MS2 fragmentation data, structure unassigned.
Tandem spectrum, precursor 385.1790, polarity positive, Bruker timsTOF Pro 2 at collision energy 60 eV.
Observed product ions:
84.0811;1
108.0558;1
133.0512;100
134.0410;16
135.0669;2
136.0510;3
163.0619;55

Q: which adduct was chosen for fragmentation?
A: [M+H]+
Q: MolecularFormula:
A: C19H21FN6O2
Q: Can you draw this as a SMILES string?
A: c1ccc(NC2CCN(C(=O)Cn3cnc4c(cnn4C)c3=O)CC2)c(F)c1
